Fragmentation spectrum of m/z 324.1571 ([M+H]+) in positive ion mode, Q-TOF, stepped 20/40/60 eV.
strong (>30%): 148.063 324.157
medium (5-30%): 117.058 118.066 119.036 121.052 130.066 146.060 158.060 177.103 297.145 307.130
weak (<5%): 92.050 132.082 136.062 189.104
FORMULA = C16H17N7O
NEUTRAL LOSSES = H3N (ammonia) to 307.130, CHN (hydrogen cyanide) to 297.145
SMILES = CN1C(=O)CC(CNc2ncnc3nc[nH]c23)C1c1cccnc1
